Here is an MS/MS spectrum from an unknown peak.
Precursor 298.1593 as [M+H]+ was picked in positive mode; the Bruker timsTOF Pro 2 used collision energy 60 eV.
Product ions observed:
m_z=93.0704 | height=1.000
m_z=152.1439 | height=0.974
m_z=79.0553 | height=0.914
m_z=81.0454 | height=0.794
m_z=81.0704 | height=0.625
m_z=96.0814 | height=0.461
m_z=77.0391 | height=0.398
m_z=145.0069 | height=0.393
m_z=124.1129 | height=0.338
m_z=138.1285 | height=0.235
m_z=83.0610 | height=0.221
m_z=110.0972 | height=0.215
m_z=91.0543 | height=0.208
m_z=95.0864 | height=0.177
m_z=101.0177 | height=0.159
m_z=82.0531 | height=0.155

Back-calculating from [M+H]+, 298.1593 - 1.0073 yields a neutral mass of 297.1520 Da.
A 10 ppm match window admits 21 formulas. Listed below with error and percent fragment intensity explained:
C12H17F2N7 +2.3 ppm, 92%
C14H23N3O2S +3.1 ppm, 100%
C16H24ClNO2 +8.3 ppm, 82%
C15H24NO3P +8.9 ppm, 93%
C11H19N7O3 -9.8 ppm, 92%
For C14H23N3O2S, m/z 83.0610 corresponds to C4H7N2+; C15H24NO3P offers no such fragment.
Fragment-based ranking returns C14H23N3O2S; error = +3.1 ppm, RDBE = 5.
Explained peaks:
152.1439 C10H18N+, loss of C4H6N2O2S
96.0814 C6H10N+, loss of C8H14N2O2S
93.0704 C7H9+, loss of C7H15N3O2S
81.0704 C6H9+, loss of C8H15N3O2S
81.0454 C4H5N2+, loss of C10H19NO2S
79.0553 C6H7+, loss of C8H17N3O2S
77.0391 C6H5+, loss of C8H19N3O2S
Likely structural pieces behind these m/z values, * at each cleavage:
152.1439 *N1CCC2(CCCCC2)CC1
81.0704 *C1(*)CCCCC1
81.0454 *c1cn(C)cn1
79.0553 *C1(*)CCCCC1
Solution: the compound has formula C14H23N3O2S and SMILES Cn1cnc(S(=O)(=O)N2CCC3(CCCCC3)CC2)c1.
